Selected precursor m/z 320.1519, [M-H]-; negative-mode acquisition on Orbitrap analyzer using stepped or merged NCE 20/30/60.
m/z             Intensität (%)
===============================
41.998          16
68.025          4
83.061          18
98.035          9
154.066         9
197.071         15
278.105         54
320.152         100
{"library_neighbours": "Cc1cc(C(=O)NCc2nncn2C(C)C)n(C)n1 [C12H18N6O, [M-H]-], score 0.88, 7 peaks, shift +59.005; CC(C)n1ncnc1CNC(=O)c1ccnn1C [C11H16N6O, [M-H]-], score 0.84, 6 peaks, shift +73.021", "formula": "C18H19N5O", "fragments": "278.105 C15H12N5O-, 197.071 C12H9N2O-, 154.066 C11H8N-, 68.025 C2H2N3-, 41.998 CNO-", "smiles": "CC(C)n1ncnc1CNC(=O)c1cncc(-c2ccccc2)c1"}
